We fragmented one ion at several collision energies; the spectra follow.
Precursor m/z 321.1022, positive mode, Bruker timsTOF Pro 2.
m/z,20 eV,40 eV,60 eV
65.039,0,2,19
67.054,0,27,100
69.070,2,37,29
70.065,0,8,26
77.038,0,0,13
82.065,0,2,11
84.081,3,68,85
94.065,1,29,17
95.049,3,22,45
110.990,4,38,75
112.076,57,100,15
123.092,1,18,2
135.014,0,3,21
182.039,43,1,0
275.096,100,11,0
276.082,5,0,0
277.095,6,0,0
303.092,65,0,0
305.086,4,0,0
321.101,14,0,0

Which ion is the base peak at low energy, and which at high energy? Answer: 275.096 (C13H15N4OS+) and 67.054 (C5H7+), respectively.
So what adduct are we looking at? [M+H]+
Fragment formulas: 303.092 C14H15N4O2S+; 275.096 C13H15N4OS+; 182.039 C7H8N3OS+; 123.092 C7H11N2+; 112.076 C6H10NO+; 95.049 C6H7O+; 94.065 C6H8N+; 84.081 C5H10N+
Predicted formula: C14H16N4O3S
Deduced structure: O=C1CCCCC(C(=O)NCc2noc(-c3cccs3)n2)N1
